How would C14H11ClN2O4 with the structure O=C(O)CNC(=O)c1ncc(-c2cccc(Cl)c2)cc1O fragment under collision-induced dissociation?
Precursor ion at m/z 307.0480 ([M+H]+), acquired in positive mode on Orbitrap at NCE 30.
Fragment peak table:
250.0260|1.00, 222.0314|0.74, 261.0419|0.19 [C13H10ClN2O2+], 176.0261|0.09 [C10H7ClN+], 169.0520|0.04, 204.0209|0.04 [C11H7ClNO+], 149.0153|0.03, 76.0391|0.02 [C2H6NO2+]
